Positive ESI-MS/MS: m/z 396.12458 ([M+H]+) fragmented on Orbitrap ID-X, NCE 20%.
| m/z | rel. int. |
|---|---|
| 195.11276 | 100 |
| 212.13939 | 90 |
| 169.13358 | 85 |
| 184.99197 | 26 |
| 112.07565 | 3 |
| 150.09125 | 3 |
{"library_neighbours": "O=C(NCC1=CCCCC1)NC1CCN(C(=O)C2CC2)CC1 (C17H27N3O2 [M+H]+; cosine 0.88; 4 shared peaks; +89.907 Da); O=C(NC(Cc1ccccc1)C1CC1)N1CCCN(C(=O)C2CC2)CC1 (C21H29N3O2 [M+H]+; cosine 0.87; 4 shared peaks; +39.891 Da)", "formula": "C19H23Cl2N3O2", "precursor_ion": "C19H24Cl2N3O2+", "fragments": "212.13939 C10H18N3O2+, 195.11276 C10H15N2O2+, 184.99197 C9H7Cl2+, 169.13358 C9H17N2O+, 112.07565 C6H10NO+", "groups": "lactam; urea; benzene ring; piperidine; aryl chloride", "smiles": "c1cc(Cl)c(Cl)c2c1C(NC(=O)N1CCCCC1C1CNC(=O)C1)CC2"}
